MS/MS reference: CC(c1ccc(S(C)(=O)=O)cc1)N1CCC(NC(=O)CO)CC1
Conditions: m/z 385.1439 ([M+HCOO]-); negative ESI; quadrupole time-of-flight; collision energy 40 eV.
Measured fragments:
# 30-100%
281.133 [C14H21N2O2S-] 339.139 [C16H23N2O4S-]
# 5-30%
155.017 [C7H7O2S-] 181.033 [C9H9O2S-] 183.050 [C9H11O2S-] 208.044 [C10H10NO2S-] 209.053 224.075 [C11H14NO2S-] 266.109
# 0-5%
157.100 [C7H13N2O2-] 167.017 [C8H7O2S-] 168.024 [C8H8O2S-] 217.174 309.129 [C15H21N2O3S-]
CCS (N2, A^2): 188.3
